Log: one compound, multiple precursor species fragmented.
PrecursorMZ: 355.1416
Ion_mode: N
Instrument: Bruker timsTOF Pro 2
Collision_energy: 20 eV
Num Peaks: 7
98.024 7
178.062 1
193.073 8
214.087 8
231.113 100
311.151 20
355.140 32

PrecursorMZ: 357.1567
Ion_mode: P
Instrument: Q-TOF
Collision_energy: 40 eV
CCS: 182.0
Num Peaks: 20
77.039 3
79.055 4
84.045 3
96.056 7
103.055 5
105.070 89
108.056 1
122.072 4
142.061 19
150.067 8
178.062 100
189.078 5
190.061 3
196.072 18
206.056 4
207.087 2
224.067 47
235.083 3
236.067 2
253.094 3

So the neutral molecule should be 356.1489 from 355.1416 as [M-H]-; 356.1494 from 357.1567 as [M+H]+.
- Formula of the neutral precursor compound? C18H20N4O4
- Product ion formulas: from the [M+H]+ precursor, 224.067 C9H10N3O4+, 196.072 C8H10N3O3+, 178.062 C8H8N3O2+, 142.061 C5H8N3O2+, 105.070 C8H9+
- Structural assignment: CC(c1ccccc1)N1CC(C(=O)Nc2ccn(CC(=O)O)n2)CC1=O
